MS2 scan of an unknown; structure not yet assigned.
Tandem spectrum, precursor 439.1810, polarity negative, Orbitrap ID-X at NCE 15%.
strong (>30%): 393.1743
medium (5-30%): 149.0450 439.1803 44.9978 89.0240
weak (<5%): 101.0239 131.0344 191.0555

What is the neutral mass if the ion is [M+HCOO]-? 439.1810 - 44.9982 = 394.1828 Da.
5 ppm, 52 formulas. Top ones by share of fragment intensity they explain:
C16H25F3N4O4 0.0 ppm, 100%
C14H22N10O4 +0.6 ppm, 100%
C18H31FO6S +0.7 ppm, 100%
C11H23FN10O5 -2.3 ppm, 100%
C17H30O10 -2.8 ppm, 100%
Parsimony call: C17H30O10 (-2.8 ppm, RDBE 3) beats C14H22N10O4, which covers the fragments equally but needs more heteroatom kinds.
Annotated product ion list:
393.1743 C17H29O10-, loss of formic acid from the adduct (CH2O2)
149.0450 C5H9O5-, loss of C13H22O7
131.0344 C5H7O4-, loss of C13H24O8
101.0239 C4H5O3-, loss of C14H26O9
89.0240 C3H5O3-, loss of C15H26O9
44.9978 CHO2-, loss of C17H30O10
Likely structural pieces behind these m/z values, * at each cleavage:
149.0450 *OC1OCC(O)C(O)C1O
131.0344 *C1OCC(O)C(O)C1O
101.0239 *CC(O)C(O)C(*)O
Identification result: (Z)-3-Hexenylvicianoside (C17H30O10) with SMILES CCC=CCCOC1OC(COC2OCC(O)C(O)C2O)C(O)C(O)C1O.
So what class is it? Fatty acyl glycosides
